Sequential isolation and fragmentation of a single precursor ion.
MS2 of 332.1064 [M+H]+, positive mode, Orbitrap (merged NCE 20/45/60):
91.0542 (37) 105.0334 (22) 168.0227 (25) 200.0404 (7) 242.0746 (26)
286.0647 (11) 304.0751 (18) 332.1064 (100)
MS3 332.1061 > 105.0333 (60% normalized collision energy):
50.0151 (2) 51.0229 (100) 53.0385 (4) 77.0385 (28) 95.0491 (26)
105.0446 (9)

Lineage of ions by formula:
C16H18N3O3S+ -(C9H13N3O2S)-> C7H5O+
FORMULA: C16H17N3O3S
SMILES: CSc1ncc(C(=O)OCC)c(NCC(=O)c2ccccc2)n1
